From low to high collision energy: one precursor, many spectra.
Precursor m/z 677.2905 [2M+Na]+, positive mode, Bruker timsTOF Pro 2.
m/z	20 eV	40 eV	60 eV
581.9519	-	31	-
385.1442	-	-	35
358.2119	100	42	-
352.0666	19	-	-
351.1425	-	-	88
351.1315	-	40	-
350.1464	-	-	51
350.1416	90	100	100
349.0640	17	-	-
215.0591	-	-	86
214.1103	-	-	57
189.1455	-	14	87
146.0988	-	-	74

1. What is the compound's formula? C16H25NO4S
2. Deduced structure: COc1ccccc1S(=O)(=O)NCCOC1CCCCCC1
